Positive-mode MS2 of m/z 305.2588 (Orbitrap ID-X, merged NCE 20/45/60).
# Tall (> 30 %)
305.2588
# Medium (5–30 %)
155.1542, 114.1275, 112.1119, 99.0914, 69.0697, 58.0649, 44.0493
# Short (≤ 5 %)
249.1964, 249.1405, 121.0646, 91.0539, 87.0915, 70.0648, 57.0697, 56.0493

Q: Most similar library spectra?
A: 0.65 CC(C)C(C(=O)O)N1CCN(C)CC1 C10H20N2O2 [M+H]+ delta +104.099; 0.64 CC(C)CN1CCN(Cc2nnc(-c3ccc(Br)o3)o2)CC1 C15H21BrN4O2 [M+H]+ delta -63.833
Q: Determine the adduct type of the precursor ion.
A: [M+H]+
Q: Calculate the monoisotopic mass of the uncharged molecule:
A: 304.2515
Q: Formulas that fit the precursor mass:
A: C19H32N2O (+0.2 ppm), C16H33FN2O2 (-3.6 ppm)
Q: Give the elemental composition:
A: C19H32N2O
Q: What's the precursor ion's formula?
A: C19H33N2O+
Q: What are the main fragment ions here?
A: 155.1542 C9H19N2+; 114.1275 C7H16N+; 112.1119 C7H14N+; 99.0914 C5H11N2+; 69.0697 C5H9+
Q: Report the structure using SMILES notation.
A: CC(C)(C)c1ccccc1OCCCCCN1CCNCC1
